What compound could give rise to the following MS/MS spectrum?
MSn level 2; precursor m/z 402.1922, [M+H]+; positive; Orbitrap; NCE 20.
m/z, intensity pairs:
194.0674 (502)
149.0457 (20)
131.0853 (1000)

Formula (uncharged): C23H23N5O2
What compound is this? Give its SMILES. N(C(=O)Cn1ncc2c(=O)[nH]cnc21)C(CCCc1ccccc1)c1ccccc1
